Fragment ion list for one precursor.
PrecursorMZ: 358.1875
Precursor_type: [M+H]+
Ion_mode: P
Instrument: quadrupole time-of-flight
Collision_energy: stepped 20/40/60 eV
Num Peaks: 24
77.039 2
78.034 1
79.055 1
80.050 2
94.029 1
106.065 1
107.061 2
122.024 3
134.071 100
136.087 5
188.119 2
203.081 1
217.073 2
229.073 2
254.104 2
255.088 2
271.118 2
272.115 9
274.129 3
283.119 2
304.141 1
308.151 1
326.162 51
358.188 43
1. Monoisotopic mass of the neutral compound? 357.1801
2. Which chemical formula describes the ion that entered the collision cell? C18H24N5O3+
3. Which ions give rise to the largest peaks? 326.162 C17H20N5O2+; 272.115 C13H14N5O2+; 134.071 C7H8N3+
4. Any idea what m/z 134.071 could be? C7H8N3+
5. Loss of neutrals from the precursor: CH4O (methanol) to 326.162
6. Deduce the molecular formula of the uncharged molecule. C18H23N5O3
7. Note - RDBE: 10
8. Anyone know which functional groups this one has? amide; methoxy; pyridine
9. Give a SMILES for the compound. COCc1nc2n(n1)CC(NC(=O)c1ccnc(OC3CCC3)c1)CC2
